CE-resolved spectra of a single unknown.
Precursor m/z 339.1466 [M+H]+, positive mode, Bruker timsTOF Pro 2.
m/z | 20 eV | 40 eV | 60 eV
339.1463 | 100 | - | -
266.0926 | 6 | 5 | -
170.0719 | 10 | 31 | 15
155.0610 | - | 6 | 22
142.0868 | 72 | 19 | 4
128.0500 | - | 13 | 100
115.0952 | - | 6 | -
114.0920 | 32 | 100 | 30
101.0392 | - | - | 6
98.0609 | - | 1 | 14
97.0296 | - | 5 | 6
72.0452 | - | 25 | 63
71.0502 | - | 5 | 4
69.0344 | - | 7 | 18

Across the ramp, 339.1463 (C18H19N4O3+) is the base peak at the low end and 128.0500 (C9H6N+) at the high end.
Key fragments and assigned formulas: 170.0719 C10H8N3+, 142.0868 C7H12NO2+, 128.0500 C9H6N+, 114.0920 C6H12NO+, 98.0609 C5H8NO+, 72.0452 C3H6NO+, 69.0344 C4H5O+
What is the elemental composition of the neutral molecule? C18H18N4O3
Name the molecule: (2R,5S)-5-[3-(isoquinolin-1-yl)-1,2,4-oxadiazol-5-yl]-N,N-dimethyloxolane-2-carboxamide
In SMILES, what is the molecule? CN(C)C(=O)C1CCC(c2nc(-c3nccc4ccccc34)no2)O1
